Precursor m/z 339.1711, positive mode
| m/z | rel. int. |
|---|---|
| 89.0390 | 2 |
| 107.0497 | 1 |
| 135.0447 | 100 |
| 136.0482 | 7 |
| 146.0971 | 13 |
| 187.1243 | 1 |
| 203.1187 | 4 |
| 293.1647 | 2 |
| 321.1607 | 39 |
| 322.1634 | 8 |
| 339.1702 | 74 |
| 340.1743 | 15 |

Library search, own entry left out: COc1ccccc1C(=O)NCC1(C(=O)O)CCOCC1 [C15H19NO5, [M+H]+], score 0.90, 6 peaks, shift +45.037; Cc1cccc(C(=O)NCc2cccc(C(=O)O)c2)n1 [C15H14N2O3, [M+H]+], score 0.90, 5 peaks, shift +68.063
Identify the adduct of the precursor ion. [M+H]+
Formula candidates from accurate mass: C15H25F3N2OS (-0.4 ppm), C20H22N2O3 (+2.3 ppm), C17H26ClF3O (+4.1 ppm); 45 CHNOPSFCl formulas within 10 ppm
From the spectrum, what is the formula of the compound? C20H22N2O3
Fragmentation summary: 321.1607 C20H21N2O2+, 203.1187 C12H15N2O+, 146.0971 C10H12N+, 135.0447 C8H7O2+
Notes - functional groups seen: amide, lactam, alcohol, benzene ring
Give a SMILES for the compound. CN(C(=O)c1cccc(CO)c1)C1CCCN(c2ccccc2)C1=O
Which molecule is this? 3-(hydroxymethyl)-N-methyl-N-(2-oxo-1-phenylpiperidin-3-yl)benzamide
Instrument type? Bruker timsTOF Pro 2
Energy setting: 20 eV
Collision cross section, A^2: 184.8
